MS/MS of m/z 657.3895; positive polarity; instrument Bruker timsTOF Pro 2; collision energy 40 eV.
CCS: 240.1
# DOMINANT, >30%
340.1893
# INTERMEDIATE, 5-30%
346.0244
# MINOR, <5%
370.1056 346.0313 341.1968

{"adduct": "[2M+Na]+", "neutral_mass": "317.1991", "formula": "C19H27NO3", "precursor_ion": "C38H54N2NaO6+"}
